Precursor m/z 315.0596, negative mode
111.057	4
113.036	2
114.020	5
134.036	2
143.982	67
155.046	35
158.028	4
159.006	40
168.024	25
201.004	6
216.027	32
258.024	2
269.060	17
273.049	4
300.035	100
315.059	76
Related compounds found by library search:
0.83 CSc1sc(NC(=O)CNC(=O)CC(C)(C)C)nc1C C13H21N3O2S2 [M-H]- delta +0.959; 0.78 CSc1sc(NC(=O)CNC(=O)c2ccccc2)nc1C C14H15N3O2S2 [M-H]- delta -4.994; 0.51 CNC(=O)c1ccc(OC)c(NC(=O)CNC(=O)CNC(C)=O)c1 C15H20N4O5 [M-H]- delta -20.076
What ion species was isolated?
[M-H]-
Formula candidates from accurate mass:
C11H16N4O3S2 (+1.6 ppm), C9H13N6O5P (-5.1 ppm), C12H17N2O4PS (+7.0 ppm), C14H10ClFN6 (+9.3 ppm); 79 CHNOPSFCl formulas within 10 ppm
Q: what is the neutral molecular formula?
C11H16N4O3S2
Major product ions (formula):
300.035 C10H12N4O3S2-, 159.006 C5H7N2S2-, 143.982 C4H4N2S2-
Structure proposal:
CSc1sc(NC(=O)CNC(=O)CNC(C)=O)nc1C
Which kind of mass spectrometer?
Bruker timsTOF Pro 2
Collision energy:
20 eV
CCS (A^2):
172.1
